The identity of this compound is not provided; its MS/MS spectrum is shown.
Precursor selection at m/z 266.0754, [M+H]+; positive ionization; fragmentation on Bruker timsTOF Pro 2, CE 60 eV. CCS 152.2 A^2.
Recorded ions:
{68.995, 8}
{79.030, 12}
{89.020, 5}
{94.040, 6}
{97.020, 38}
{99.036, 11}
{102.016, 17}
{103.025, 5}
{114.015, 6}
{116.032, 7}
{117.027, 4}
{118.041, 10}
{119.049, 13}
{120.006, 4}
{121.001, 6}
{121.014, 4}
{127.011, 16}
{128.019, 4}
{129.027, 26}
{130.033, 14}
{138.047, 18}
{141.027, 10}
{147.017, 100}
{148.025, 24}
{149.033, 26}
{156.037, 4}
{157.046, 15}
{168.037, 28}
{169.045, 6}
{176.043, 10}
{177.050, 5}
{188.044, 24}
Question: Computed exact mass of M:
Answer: 265.0674
Question: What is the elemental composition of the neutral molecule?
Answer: C9H10F3N3O3
Question: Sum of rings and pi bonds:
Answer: 5
Question: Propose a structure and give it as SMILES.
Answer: COC(=O)C(CO)Nc1nccc(C(F)(F)F)n1
